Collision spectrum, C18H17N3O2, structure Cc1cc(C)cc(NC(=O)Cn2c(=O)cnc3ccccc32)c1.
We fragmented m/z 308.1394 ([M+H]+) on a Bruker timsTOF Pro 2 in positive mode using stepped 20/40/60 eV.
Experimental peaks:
abundant: m/z 187.050 308.140 133.076 131.061 161.071 147.055 119.061
less abundant: m/z 92.050 159.055 122.097 134.097 104.050 105.070
low abundance: m/z 77.039 107.073 118.053
Ion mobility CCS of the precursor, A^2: 180.4
